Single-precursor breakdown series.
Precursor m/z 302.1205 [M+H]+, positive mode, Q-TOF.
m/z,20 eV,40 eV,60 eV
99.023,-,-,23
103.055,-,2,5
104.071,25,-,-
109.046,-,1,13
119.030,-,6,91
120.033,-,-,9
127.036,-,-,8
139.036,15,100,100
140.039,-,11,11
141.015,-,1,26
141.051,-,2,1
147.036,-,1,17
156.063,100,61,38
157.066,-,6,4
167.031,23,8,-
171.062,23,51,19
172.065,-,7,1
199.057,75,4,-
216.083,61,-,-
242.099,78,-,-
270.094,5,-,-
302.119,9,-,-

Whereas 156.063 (C8H8F2N+) is the most intense fragment under gentle conditions, 139.036 (C8H5F2+) prevails under harsh ones.
Neutral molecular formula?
C14H17F2NO4
SMILES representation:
COC(=O)C(C)(NC(=O)C(C)OC)c1cc(F)ccc1F
